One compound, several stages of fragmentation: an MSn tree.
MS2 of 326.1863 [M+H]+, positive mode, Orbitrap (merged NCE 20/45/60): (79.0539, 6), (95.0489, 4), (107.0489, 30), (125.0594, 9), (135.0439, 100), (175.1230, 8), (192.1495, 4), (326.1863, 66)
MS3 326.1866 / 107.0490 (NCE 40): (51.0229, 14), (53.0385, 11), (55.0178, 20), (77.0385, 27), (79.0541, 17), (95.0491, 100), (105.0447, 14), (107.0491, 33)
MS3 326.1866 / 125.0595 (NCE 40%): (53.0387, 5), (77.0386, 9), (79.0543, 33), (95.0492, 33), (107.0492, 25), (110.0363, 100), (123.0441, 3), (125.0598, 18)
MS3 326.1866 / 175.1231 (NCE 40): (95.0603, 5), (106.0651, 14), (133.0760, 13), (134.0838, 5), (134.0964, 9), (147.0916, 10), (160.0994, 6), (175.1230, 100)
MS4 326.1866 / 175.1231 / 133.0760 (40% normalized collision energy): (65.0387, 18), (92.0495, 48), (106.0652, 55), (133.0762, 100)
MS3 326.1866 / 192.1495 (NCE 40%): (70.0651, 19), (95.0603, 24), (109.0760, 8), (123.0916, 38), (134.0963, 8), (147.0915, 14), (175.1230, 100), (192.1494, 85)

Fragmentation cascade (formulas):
C19H24N3O2+, minus C12H17N3O gives C7H7O+
C19H24N3O2+, minus C8H9NO2 gives C11H15N2+, minus C3H6 gives C8H9N2+
C19H24N3O2+, minus C8H6O2 gives C11H18N3+
Formula	C19H23N3O2
Smiles	Cc1ccc(O)cc1C(=O)N1CCCC2c3ncn(C)c3CCC21
